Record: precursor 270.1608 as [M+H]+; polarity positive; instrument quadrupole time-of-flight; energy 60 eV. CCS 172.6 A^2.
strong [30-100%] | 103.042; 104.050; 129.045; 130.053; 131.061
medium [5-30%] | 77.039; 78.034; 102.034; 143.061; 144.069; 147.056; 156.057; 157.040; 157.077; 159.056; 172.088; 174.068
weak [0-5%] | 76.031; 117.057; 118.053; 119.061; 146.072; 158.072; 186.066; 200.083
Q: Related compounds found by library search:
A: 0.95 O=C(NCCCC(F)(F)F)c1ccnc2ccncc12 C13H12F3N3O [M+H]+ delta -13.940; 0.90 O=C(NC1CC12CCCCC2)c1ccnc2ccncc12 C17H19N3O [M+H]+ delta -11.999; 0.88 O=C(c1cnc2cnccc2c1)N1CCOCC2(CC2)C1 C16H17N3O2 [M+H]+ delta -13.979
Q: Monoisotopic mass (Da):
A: 269.1528
Q: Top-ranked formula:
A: C16H19N3O
Q: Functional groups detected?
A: amide, pyridine
Q: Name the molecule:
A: N-(2-cyclopentylethyl)-1,6-naphthyridine-4-carboxamide
Q: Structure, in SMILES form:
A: O=C(NCCC1CCCC1)c1ccnc2ccncc12
